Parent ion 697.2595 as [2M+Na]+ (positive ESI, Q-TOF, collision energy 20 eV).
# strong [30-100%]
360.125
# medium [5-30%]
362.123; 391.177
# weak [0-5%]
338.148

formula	C17H23NO4S
fragments	360.125 C17H23NNaO4S+
rdbe	7
